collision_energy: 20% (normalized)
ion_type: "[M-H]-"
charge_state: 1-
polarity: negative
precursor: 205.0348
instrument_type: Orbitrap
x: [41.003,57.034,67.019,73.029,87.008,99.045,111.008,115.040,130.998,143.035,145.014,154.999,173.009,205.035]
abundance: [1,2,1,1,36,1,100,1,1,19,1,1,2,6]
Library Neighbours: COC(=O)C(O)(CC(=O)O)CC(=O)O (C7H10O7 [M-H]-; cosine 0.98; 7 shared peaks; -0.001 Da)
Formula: C7H10O7
Fragments: 143.035 C6H7O4-; 111.008 C5H3O3-; 87.008 C3H3O3-
Class: Organic acids and derivatives > Carboxylic acids and derivatives > Tricarboxylic acids and derivatives
Np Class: Fatty acids / Fatty Acids and Conjugates
Smiles: COC(=O)CC(O)(CC(=O)O)C(=O)O
